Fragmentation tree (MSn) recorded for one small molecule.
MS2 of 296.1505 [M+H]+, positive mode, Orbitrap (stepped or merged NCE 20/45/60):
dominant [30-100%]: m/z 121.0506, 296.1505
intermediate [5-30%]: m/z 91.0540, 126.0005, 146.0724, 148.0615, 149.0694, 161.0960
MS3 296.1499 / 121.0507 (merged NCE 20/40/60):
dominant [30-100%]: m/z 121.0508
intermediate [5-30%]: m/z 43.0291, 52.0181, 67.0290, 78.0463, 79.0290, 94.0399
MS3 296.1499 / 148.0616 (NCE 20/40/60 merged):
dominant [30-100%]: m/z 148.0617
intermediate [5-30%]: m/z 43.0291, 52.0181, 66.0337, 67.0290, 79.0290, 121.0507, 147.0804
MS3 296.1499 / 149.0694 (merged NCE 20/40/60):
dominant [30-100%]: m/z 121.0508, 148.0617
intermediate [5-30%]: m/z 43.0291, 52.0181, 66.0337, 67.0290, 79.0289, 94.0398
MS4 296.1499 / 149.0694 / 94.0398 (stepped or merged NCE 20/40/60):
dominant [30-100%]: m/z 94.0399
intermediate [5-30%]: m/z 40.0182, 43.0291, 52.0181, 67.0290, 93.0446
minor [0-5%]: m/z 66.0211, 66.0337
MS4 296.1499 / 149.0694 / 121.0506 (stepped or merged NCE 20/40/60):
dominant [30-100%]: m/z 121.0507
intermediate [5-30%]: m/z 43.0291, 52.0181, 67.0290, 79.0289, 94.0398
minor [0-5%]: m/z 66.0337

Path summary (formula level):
C16H18N5O+, minus C11H13NO gives C5H5N4+
C16H18N5O+, minus C10H12O gives C6H6N5+
C16H18N5O+, minus C10H11O gives C6H7N5+, minus CH2N gives C5H5N4+
1. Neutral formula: C16H17N5O
2. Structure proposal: COc1ccc(C2CCCN2c2ccc3nncn3n2)cc1
